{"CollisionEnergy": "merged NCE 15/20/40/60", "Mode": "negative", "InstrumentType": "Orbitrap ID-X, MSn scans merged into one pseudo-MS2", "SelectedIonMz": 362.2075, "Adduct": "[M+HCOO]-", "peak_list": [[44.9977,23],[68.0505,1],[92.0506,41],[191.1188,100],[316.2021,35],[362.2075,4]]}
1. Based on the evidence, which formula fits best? C18H27N3O2
2. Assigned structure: CCCCNC(=O)c1cccc(NC(=O)NC2CCCCC2)c1
